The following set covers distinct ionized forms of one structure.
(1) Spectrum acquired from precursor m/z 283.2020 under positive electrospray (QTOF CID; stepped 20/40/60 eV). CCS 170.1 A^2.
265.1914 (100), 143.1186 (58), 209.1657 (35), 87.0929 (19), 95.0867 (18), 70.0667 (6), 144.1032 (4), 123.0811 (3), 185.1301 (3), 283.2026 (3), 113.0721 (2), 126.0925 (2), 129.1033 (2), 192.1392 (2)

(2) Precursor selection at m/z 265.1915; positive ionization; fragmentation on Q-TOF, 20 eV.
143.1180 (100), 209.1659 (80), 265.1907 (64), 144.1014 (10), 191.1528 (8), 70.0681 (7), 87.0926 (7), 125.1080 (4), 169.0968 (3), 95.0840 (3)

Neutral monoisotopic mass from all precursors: 282.1947 from 283.2020 as [M+H]+; 282.1948 from 265.1915 as [M+H-H2O]+.
- Formula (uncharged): C15H26N2O3
- Which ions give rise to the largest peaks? from the [M+H-H2O]+ precursor, 209.1659 C12H21N2O+; 191.1528 C12H19N2+; 144.1014 C7H14NO2+; 143.1180 C7H15N2O+; 87.0926 C4H11N2+
- Output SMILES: N(C(=O)CC1(O)CCCCC1)C1CCN(C(=O)CC)C1
